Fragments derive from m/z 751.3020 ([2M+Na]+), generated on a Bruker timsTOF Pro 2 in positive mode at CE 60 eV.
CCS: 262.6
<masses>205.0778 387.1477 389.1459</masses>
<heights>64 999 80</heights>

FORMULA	C17H24N4O3S
SMILES	CCC1(C)NC(=O)N(CC(=O)N2CCCCC2c2nc(C)cs2)C1=O
